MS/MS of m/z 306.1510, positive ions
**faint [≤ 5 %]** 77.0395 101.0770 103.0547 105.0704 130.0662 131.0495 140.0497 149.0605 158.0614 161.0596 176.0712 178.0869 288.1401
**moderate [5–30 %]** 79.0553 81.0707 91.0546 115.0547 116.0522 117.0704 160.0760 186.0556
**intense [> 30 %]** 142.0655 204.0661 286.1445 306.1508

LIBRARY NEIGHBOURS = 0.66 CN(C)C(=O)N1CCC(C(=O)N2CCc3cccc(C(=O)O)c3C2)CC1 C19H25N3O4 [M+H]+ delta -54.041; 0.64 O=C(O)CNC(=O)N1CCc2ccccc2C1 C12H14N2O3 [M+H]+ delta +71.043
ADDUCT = [M+H]+
CANDIDATE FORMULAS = C12H23F4NOS (+0.2 ppm), C17H20FNO3 (+3.3 ppm), C13H19N7S (+4.8 ppm), C20H19NO2 (+7.0 ppm), C15H20ClN5 (+9.8 ppm); 26 CHNOPSFCl formulas within 10 ppm
FORMULA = C17H20FNO3
FRAGMENTS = 286.1445 C17H20NO3+; 204.0661 C11H10NO3+; 160.0760 C10H10NO+; 142.0655 C10H8N+; 81.0707 C6H9+
RDBE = 8
GROUPS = carboxylic acid; amide; benzene ring
SMILES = O=C(O)c1ccc2c(c1)CN(C(=O)C1CCCC(F)C1)CC2
INSTRUMENT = Bruker timsTOF Pro 2
COLLISION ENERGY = stepped 20/40/60 eV
